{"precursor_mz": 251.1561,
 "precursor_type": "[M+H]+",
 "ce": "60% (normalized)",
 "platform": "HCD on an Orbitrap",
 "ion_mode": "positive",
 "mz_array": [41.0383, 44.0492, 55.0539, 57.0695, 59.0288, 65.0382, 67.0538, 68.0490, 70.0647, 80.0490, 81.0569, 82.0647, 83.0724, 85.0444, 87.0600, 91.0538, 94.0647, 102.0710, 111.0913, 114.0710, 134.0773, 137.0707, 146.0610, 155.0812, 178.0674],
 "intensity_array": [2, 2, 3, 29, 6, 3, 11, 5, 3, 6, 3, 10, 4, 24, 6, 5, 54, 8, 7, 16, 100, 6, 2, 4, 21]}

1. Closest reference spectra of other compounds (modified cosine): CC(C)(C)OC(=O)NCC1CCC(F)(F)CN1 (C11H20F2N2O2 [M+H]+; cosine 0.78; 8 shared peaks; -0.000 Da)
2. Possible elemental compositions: C11H20F2N2O2 (-1.8 ppm), C12H24FO2P (-3.9 ppm), C13H24ClFO (-4.6 ppm); 5 CHNOPSFCl formulas within 5 ppm
3. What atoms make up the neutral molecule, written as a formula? C11H20F2N2O2
4. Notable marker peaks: 57.0695 = butyl cation
5. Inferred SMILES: CC(C)(C)OC(=O)N1CCC(CN)C(F)(F)C1
6. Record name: TERT-BUTYL 4-(AMINOMETHYL)-3,3-DIFLUOROPIPERIDINE-1-CARBOXYLATE
